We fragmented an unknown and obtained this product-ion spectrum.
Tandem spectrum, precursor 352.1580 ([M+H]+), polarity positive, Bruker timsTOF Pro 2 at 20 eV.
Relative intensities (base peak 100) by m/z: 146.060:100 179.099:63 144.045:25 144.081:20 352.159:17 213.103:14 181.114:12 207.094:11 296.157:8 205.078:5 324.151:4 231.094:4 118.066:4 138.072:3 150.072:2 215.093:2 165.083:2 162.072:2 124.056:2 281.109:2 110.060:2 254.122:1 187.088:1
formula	C19H18FN5O
smiles	O=C(c1cn(-c2ccccc2)nn1)N1CCN(c2ccccc2F)CC1
name	1-(2-fluorophenyl)-4-(1-phenyl-1H-1,2,3-triazole-4-carbonyl)piperazine
